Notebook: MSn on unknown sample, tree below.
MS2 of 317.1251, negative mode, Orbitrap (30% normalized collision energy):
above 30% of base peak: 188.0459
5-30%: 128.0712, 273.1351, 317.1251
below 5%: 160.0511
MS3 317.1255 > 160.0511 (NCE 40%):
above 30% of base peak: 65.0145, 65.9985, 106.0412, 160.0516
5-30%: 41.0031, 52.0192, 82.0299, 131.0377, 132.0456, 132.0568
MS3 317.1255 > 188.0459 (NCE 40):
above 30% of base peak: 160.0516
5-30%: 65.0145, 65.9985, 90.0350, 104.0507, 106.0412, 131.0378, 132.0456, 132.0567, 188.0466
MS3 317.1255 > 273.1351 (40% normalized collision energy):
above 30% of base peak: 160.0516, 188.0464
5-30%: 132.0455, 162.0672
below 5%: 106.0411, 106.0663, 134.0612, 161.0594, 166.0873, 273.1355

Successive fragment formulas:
C15H17N4O4- -(C7H11NO3)-> C8H6N3O-
C15H17N4O4- -(C6H11NO2)-> C9H6N3O2-
C15H17N4O4- -(CO2)-> C14H17N4O2-
ADDUCT	[M-H]-
FORMULA	C15H18N4O4
SMILES	Cc1nc2cc[nH]n2c(=O)c1CC(=O)N1CCCC(C(=O)O)C1
